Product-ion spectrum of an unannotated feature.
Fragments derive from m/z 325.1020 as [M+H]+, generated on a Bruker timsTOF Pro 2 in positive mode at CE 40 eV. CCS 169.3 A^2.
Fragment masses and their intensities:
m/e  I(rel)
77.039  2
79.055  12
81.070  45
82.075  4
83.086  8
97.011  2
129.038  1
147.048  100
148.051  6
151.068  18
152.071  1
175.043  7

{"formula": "C15H17FN2O3S", "groups": "benzene ring; aryl fluoride", "smiles": "Cc1ccc(F)c(-c2noc(CC3CCCS(=O)(=O)C3)n2)c1"}
